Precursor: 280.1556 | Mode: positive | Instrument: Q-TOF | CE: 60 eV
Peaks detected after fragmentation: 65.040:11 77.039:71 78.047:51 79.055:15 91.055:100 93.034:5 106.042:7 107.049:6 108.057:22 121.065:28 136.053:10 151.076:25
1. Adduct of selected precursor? [M+H]+
2. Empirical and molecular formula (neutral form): C15H21NO4
3. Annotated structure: COc1cc(CNC(=O)C2CCOCC2)cc(OC)c1
